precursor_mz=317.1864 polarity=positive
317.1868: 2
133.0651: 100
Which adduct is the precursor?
[M+H]+
Anyone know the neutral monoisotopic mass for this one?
316.1787
Proposed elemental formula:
C18H24N2O3
Which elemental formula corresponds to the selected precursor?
C18H25N2O3+
Resolved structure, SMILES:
C1CN(Cc2ccc3c(c2)CCO3)CCN1C(=O)C1CCCO1
Proposed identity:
1-[(2,3-dihydro-1-benzofuran-5-yl)methyl]-4-(oxolane-2-carbonyl)piperazine
Instrument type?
Bruker timsTOF Pro 2
CE:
20 eV
CCS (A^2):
180.1
